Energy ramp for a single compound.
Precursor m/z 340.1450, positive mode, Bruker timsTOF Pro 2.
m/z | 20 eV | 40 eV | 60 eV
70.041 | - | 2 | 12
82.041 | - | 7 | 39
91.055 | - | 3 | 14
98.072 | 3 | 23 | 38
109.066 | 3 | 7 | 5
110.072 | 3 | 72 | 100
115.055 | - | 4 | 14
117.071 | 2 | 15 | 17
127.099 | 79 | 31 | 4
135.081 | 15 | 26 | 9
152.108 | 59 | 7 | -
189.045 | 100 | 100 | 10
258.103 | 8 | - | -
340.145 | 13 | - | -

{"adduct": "[M+H]+", "fragments": "152.108 C9H14NO+; 135.081 C9H11O+; 127.099 C5H11N4+; 117.071 C9H9+; 115.055 C9H7+; 110.072 C5H8N3+; 98.072 C4H8N3+; 91.055 C7H7+", "formula": "C14H21N5O3S", "smiles": "CCn1cnnc1CNS(=O)(=O)N1CCCC1c1ccc(C)o1"}
